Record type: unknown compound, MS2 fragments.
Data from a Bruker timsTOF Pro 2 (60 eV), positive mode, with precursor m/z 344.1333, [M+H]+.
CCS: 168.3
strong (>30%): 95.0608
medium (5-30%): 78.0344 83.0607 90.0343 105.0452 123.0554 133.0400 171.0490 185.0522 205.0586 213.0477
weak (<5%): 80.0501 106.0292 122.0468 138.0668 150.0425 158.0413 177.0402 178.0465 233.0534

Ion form [M+H]+; neutral M computed as 344.1333 - 1.0073 = 343.1260.
The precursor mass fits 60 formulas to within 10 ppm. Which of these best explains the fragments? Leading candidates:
C15H20F2N3O2P -0.3 ppm, 100%
C16H20ClF2N3O -0.8 ppm, 100%
C14H16F3N5O2 +1.2 ppm, 100%
C17H15F2N5O +4.5 ppm, 100%
C11H17N7O6 +5.8 ppm, 100%
Coverage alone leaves C14H16F3N5O2 and C11H17N7O6 tied. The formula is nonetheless C14H16F3N5O2 (+1.2 ppm, RDBE 8).
Here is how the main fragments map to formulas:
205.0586 C8H8F3N2O+, loss of C6H9N3O
185.0522 C8H7F2N2O+, loss of C6H10FN3O
133.0400 C7H5N2O+, loss of C7H12F3N3O
123.0554 C6H7N2O+, loss of C8H10F3N3O
105.0452 C6H5N2+, loss of C8H12F3N3O2
95.0608 C5H7N2+, loss of C9H10F3N3O2
90.0343 C6H4N+, loss of C8H13F3N4O2
83.0607 C4H7N2+, loss of C10H10F3N3O2
78.0344 C5H4N+, loss of C9H13F3N4O2
Fragments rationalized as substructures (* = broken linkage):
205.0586 *NCc1ccnc(OCC(F)(F)F)c1
133.0400 *C(=O)NCc1ccnc(*)c1
123.0554 *NCc1ccnc(O*)c1
105.0452 *NCc1ccnc(*)c1
Identified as Cn1cc(CNC(=O)NCc2ccnc(OCC(F)(F)F)c2)cn1 (molecular formula C14H16F3N5O2).
